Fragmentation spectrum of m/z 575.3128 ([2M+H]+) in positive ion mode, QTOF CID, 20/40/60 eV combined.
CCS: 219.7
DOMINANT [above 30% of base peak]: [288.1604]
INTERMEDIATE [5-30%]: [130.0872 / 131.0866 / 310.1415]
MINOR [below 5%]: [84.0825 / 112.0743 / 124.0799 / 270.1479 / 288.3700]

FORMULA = C17H21NO3
GROUPS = carboxylic acid; amide; benzene ring; piperidine
SMILES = O=C(O)C1CCCN(C(=O)C2CCCc3ccccc32)C1
